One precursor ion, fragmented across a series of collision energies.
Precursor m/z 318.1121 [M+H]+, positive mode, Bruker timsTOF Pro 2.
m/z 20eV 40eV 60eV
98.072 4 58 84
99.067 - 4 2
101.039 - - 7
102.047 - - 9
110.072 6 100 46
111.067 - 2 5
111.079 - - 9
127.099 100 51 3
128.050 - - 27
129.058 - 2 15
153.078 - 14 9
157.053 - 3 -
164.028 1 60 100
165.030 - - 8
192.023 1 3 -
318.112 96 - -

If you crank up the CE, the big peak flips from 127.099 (C5H11N4+) to 164.028 (C9H7ClN+).
Fragments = 164.028 C9H7ClN+; 153.078 C6H9N4O+; 129.058 C9H7N+; 128.050 C9H6N+; 127.099 C5H11N4+; 110.072 C5H8N3+; 98.072 C4H8N3+
Formula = C15H16ClN5O
Smiles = Cc1nnc(CNC(=O)Cc2c[nH]c3cc(Cl)ccc23)n1C
